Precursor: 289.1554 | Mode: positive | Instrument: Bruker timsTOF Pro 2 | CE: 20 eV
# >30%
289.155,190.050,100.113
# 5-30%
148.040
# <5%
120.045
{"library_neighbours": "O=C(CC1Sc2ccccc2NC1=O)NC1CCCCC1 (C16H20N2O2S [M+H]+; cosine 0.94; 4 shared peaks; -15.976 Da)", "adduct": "[M+H]+", "candidate_formulas": "C11H23F3N2OS (-0.7 ppm), C7H22FN6O3P (+2.2 ppm), C16H20N2O3 (+2.5 ppm), C15H25ClO3 (-3.8 ppm); 20 CHNOPSFCl formulas within 10 ppm", "formula": "C16H20N2O3", "smiles": "O=C1Nc2ccccc2OC1CC(=O)N1CCCCCC1"}
